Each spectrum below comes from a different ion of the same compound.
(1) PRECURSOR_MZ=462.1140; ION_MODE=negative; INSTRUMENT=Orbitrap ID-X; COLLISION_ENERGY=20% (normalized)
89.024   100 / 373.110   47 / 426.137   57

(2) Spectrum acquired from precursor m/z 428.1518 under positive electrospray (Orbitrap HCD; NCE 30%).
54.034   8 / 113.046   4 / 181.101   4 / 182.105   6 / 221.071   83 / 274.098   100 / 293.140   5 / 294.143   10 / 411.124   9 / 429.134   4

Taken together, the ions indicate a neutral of 427.1446 from 462.1140 as [M+Cl]-; 427.1445 from 428.1518 as [M+H]+.
FORMULA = C24H18FN5O2
FRAGMENTS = from the [M+H]+ precursor, 411.124 C24H16FN4O2+, 274.098 C17H12N3O+, 221.071 C14H9N2O+, 54.034 C3H4N+
SMILES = N#CCCn1cc(C(=O)Nc2ccc(F)c(C(N)=O)c2)c(-c2cccc3ccccc23)n1
